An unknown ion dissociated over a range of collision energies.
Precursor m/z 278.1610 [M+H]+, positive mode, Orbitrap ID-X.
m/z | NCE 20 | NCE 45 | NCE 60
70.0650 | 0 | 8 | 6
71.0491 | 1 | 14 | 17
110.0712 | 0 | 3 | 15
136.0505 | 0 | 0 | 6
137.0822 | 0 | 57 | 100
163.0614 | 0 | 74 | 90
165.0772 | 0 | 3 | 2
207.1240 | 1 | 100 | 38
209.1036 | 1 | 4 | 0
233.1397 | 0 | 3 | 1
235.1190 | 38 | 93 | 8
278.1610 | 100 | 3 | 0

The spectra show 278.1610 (C13H20N5O2+) as the strongest signal at low energy, with 137.0822 (C6H9N4+) taking its place at high energy.
{"formula": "C13H19N5O2", "smiles": "O=C(Nc1cnc(N2CCNCC2)nc1)C1CCCO1"}
